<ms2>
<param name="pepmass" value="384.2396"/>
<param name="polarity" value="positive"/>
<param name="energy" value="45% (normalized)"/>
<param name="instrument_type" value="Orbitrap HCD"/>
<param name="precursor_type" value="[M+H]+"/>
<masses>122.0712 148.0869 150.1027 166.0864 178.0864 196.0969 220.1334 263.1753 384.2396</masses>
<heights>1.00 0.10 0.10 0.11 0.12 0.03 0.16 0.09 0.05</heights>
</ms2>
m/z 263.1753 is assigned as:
C15H23N2O2+
Precursor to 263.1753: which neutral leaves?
C6H7N3
Formula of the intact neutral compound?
C21H29N5O2
Number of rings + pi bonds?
10
Functional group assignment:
imide; tertiary amine; piperazine; pyrimidine
Exam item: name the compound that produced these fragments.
Tandospirone
Structural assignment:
n1cccnc1N1CCN(CCCCN2C(=O)C3C4CCC(C4)C3C2=O)CC1
